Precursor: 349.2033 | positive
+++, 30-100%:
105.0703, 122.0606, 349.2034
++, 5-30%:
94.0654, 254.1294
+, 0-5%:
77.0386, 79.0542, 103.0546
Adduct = [M+H]+
Neutral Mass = 348.1950
Formula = C21H24N4O
Rdbe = 12
Groups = amide; benzene ring; imidazole
Smiles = c1(C)ccc(C(=O)N2CCc3c(ncn3CCc3ccccc3)C2)n1C
Instrument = Bruker timsTOF Pro 2
Collision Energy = 20/40/60 eV combined
Ccs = 187.1
